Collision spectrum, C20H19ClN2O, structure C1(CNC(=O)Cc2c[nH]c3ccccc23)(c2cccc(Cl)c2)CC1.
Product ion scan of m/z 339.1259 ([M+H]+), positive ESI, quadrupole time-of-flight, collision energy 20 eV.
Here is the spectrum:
130.0656   100 [C9H8N+]
182.0736   79 [C10H13ClN+]
339.1261   17 [C20H20ClN2O+]
165.0469   13 [C10H10Cl+]
175.0872   10 [C10H11N2O+]
294.1045   6
158.0607   4 [C10H8NO+]
